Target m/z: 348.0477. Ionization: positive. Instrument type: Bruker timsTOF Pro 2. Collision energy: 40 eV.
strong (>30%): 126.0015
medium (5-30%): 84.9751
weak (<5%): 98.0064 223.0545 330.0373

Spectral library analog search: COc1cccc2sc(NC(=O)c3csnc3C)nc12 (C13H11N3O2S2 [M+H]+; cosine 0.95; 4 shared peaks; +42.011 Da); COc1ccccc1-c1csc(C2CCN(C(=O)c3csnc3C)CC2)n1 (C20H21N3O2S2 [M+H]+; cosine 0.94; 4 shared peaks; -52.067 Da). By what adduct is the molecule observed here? [M+H]+. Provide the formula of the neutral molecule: C15H13N3O3S2. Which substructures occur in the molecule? amide, benzene ring, thiazole. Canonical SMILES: Cc1nscc1C(=O)Nc1nc2cc3c(cc2s1)OCCCO3.
